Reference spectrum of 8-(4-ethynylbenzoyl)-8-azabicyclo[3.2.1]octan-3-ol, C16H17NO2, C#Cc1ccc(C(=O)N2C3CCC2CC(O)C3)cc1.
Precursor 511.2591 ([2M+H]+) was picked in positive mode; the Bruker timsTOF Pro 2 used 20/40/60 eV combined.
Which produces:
MZ,Relative intensity,Annotation
68.051,2,C4H6N+
129.034,8,C9H5O+
256.134,100,C16H18NO2+
CCS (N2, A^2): 227.7
